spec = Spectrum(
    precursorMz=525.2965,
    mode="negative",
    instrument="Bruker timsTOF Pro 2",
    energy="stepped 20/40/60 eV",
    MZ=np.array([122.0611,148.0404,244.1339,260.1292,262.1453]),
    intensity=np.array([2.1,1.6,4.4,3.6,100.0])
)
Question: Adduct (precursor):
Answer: [2M-H]-
Question: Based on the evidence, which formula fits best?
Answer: C15H21NO3
Question: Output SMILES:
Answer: O=C(CC1CCCCC1O)NCc1cccc(O)c1
